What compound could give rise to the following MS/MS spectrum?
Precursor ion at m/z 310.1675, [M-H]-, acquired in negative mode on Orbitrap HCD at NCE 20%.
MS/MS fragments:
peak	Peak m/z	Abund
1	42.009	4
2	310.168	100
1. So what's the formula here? C17H21N5O
2. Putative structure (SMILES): O=C(N1CCC(c2nn[nH]n2)C1)C1(c2ccccc2)CCCC1
